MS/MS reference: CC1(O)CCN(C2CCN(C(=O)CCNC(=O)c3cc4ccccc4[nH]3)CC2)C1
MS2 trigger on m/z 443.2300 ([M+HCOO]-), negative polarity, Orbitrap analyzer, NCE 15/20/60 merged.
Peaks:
41.9983 (30, CNO-), 44.9979 (3), 116.0507 (15, C8H6N-), 141.0461 (3, C9H5N2-), 159.0563 (66, C9H7N2O-), 397.2244 (100, C22H29N4O3-)
